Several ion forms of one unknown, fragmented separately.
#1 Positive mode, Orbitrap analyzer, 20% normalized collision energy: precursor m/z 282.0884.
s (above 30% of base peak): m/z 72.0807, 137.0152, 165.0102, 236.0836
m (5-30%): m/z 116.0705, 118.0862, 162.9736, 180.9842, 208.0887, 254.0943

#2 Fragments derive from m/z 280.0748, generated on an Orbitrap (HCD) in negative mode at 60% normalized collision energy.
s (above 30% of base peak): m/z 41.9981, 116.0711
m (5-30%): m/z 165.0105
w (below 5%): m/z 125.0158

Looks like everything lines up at 281.0811 from 282.0884 as [M+H]+; 281.0821 from 280.0748 as [M-H]- neutral.
MolecularFormula: C14H16ClNO3. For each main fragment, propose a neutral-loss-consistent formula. from the [M+H]+ precursor, 236.0836 C13H15ClNO+; 165.0102 C9H6ClO+; 137.0152 C8H6Cl+; 118.0862 C5H12NO2+; 72.0807 C4H10N+. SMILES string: CC(C)C(NC(=O)C1Cc2ccc(Cl)cc21)C(=O)O.
